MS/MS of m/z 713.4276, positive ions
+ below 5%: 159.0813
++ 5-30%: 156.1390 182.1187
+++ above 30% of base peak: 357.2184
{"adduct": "[2M+H]+", "formula": "C21H28N2O3", "precursor_ion": "C42H57N4O6+", "fragments": "357.2184 C21H29N2O3+; 182.1187 C10H16NO2+; 156.1390 C9H18NO+", "rdbe": "9", "smiles": "COCC1(C2CCC2)CN(C(=O)NCCc2c(C)oc3ccccc23)C1", "name": "3-cyclobutyl-3-(methoxymethyl)-N-[2-(2-methyl-1-benzofuran-3-yl)ethyl]azetidine-1-carboxamide", "instrument": "Bruker timsTOF Pro 2", "collision_energy": "40 eV", "ccs": "265.7"}
